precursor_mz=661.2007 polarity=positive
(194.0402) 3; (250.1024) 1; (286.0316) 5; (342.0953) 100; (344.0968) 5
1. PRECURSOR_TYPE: [2M+Na]+
2. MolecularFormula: C14H19F2NO3S
3. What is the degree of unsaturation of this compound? 5
4. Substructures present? sulfone; phenol; tertiary amine; benzene ring; aryl fluoride
5. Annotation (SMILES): CC1(C)CCN(Cc2c(F)ccc(O)c2F)CCS1(=O)=O
6. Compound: 4-[(2,6-difluoro-3-hydroxyphenyl)methyl]-7,7-dimethyl-1lambda6,4-thiazepane-1,1-dione
7. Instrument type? Bruker timsTOF Pro 2
8. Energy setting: stepped 20/40/60 eV
9. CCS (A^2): 231.1
